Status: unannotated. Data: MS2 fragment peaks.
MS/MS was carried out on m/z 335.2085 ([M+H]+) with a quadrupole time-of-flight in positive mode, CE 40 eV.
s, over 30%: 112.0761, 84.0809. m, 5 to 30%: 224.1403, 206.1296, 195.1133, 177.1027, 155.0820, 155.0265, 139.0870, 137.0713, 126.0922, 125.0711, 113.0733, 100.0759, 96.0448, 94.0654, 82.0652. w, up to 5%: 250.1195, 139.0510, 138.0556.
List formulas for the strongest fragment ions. 139.0870 C7H11N2O+, 137.0713 C7H9N2O+, 113.0733 C5H9N2O+, 112.0761 C6H10NO+, 84.0809 C5H10N+. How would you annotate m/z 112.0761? C6H10NO+. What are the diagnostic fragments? 84.0809 = tetrahydropyridinium (piperidine type). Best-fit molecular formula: C17H26N4O3. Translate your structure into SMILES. C1CCC(C(=O)NCc2cc(C)on2)CN1C(=O)NC1CCCC1. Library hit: N1-cyclopentyl-N3-[(5-methyl-1,2-oxazol-3-yl)methyl]piperidine-1,3-dicarboxamide.
